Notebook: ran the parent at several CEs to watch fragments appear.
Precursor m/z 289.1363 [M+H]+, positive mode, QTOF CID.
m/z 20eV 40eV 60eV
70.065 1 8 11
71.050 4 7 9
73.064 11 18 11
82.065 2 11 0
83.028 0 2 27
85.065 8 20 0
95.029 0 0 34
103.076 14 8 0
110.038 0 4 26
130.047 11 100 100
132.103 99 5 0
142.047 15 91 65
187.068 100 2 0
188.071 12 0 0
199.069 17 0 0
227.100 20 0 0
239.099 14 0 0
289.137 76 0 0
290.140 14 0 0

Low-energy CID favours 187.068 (C8H9F2N2O+), whereas high-energy CID favours 130.047 (C6H6F2N+).
Interpreted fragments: 239.099 C12H13F2N2O+; 227.100 C11H13F2N2O+; 199.069 C9H9F2N2O+; 187.068 C8H9F2N2O+; 142.047 C7H6F2N+; 132.103 C6H14NO2+; 130.047 C6H6F2N+; 110.038 C6H5FN+
Assigned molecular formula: C13H18F2N2O3
Molecular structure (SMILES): COCC(C)(CO)NCC(=O)Nc1ccc(F)cc1F
